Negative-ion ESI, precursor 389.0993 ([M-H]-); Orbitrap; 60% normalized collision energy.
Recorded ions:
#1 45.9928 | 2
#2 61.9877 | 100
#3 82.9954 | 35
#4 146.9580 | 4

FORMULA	C19H22N2O3S2
FRAGMENTS	146.9580 C4H3O2S2-, 82.9954 C4H3S-
